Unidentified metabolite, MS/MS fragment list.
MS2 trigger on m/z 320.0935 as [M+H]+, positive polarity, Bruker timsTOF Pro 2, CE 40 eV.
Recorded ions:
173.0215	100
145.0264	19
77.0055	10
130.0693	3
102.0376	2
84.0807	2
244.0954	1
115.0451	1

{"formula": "C14H16F3NO2S", "smiles": "c1(C(=O)N2CCS(=O)C(C)(C)C2)cccc(C(F)(F)F)c1"}
